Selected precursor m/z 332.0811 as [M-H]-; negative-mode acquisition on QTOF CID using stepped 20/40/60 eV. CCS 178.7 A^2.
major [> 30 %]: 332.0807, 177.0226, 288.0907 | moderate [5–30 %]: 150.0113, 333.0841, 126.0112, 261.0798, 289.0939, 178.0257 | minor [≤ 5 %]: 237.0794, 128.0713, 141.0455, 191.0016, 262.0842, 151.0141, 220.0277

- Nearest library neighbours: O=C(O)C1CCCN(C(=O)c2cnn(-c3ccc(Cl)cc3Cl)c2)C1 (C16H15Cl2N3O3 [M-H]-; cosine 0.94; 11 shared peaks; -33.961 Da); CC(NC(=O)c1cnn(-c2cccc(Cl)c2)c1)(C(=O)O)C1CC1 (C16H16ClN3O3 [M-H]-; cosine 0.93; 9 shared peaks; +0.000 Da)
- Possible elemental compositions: C16H16ClN3O3 (+1.1 ppm), C12H20N3O4PS (-8.5 ppm), C13H15F3N3O2P (+8.9 ppm), C10H23NO7S2 (-9.7 ppm); 74 CHNOPSFCl formulas within 10 ppm
- Molecular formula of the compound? C16H16ClN3O3
- What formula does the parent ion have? C16H15ClN3O3-
- Give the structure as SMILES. O=C(O)C1CCCN(C(=O)c2cnn(-c3cccc(Cl)c3)c2)C1
